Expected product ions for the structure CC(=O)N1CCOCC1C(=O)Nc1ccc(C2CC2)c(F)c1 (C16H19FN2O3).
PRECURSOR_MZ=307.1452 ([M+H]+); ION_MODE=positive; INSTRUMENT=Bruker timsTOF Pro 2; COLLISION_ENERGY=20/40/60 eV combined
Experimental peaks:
BIG PEAKS [>30%] | 86.061 [C4H8NO+] 128.071 [C6H10NO2+] 156.066 [C7H10NO3+]
MID-SIZE PEAKS [5-30%] | 307.145 [C16H20FN2O3+]
CCS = 165.8
